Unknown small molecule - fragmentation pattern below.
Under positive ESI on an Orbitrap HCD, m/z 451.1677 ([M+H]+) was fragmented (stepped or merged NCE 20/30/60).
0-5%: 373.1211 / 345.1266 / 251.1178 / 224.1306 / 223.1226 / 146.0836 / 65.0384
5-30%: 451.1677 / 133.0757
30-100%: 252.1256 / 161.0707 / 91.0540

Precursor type [M+H]+; M(neutral) = 451.1677 - 1.0073 = 450.1604 Da.
127 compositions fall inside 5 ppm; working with C25H26N2O4S (-2.0 ppm; RDBE 14).
Taking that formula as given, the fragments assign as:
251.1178 C16H15N2O+, loss of C9H12O3S
161.0707 C9H9N2O+, loss of C16H18O3S
146.0836 C9H10N2+, loss of C16H17O4S
133.0757 C8H9N2+, loss of C17H18O4S
91.0540 C7H7+, loss of C18H20N2O4S; benzyl/tropylium
The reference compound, CCOc1ccc(C)cc1S(=O)(=O)Nc1ccc2c(c1)CCC(=O)N2Cc1ccccc1, has the formula C25H26N2O4S.
